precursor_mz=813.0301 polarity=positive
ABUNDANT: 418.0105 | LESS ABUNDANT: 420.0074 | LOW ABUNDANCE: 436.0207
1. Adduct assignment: [2M+Na]+
2. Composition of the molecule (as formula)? C15H13ClF3NO4S
3. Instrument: Bruker timsTOF Pro 2
4. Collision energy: 20 eV
5. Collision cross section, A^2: 252.5
